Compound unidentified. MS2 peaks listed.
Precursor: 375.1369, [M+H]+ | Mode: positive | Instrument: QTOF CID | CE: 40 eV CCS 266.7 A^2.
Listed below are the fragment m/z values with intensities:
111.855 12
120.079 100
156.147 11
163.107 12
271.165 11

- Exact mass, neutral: 374.1300
- Parent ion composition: C19H23N2O4S+
- Anyone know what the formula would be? C19H22N2O4S
- Total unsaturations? 10
- Structural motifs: amide; alcohol; sulfonamide; benzene ring
- Resolved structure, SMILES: Cc1cc(CNC(=O)C2(O)CCc3ccccc3C2)ccc1S(N)(=O)=O
